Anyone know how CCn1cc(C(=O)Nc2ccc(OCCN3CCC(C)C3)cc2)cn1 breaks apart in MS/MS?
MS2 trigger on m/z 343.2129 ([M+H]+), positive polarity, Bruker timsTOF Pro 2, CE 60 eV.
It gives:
69.0700 6 C5H9+
70.0660 3 C4H8N+
82.0651 3 C5H8N+
84.0809 100 C5H10N+
86.0957 4 C5H12N+
95.0240 74 C4H3N2O+
98.0968 15 C6H12N+
110.0954 2 C7H12N+
112.1122 28 C7H14N+
123.0554 41 C6H7N2O+
